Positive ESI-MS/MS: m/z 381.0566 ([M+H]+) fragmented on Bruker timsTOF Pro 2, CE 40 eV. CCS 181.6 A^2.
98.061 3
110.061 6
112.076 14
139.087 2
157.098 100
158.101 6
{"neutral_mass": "380.0484", "formula": "C15H17BrN4O3", "fragments": "157.098 C7H13N2O2+; 112.076 C6H10NO+; 110.061 C6H8NO+", "smiles": "C1CN(Cc2nnc(-c3ccccc3Br)o2)CCC1(O)C(N)=O"}
